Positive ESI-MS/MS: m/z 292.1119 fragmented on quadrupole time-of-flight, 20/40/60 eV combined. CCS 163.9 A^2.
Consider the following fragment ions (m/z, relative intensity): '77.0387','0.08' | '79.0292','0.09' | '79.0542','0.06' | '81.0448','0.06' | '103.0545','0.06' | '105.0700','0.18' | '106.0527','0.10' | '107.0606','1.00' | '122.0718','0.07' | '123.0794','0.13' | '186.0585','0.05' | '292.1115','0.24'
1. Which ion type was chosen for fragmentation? [M+H]+
2. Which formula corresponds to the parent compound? C14H17N3O2S
3. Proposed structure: CCc1ccccc1S(=O)(=O)NC(C)c1cnccn1
4. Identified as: 2-ethyl-N-[(1R)-1-(pyrazin-2-yl)ethyl]benzene-1-sulfonamide
